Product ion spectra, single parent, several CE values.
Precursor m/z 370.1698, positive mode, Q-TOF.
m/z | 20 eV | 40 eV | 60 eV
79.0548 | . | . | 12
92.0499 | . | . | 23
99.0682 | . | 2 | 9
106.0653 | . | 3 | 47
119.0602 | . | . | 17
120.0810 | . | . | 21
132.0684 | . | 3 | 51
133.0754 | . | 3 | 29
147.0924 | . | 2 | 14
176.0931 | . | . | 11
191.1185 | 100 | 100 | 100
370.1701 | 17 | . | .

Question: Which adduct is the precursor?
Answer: [M+H]+
Question: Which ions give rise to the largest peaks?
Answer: 191.1185 C11H15N2O+; 147.0924 C9H11N2+; 133.0754 C8H9N2+; 132.0684 C8H8N2+; 119.0602 C7H7N2+; 92.0499 C6H6N+
Question: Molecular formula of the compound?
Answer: C19H23N5OS
Question: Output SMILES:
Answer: Cc1nc(NCc2ccc(N3CCOC(C)C3)nc2)c2c(C)csc2n1
